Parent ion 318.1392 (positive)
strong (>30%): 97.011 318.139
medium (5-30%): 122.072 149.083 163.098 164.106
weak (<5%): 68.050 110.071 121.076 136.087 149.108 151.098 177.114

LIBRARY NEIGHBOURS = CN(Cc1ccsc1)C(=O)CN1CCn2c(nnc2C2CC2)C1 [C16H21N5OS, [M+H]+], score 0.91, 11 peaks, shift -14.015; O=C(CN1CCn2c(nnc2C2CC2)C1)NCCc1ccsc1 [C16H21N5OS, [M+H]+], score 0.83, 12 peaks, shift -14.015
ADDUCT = [M+H]+
FORMULA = C15H19N5OS
PRECURSOR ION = C15H20N5OS+
FRAGMENTS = 177.114 C9H13N4+, 163.098 C8H11N4+, 149.083 C7H9N4+, 122.072 C6H8N3+, 97.011 C5H5S+
SMILES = O=C(CN1CCn2c(nnc2C2CC2)C1)NCc1cccs1
NAME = 2-{3-cyclopropyl-5H,6H,7H,8H-[1,2,4]triazolo[4,3-a]pyrazin-7-yl}-N-[(thiophen-2-yl)methyl]acetamide
INSTRUMENT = Bruker timsTOF Pro 2
COLLISION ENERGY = 20/40/60 eV combined
CCS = 171.5
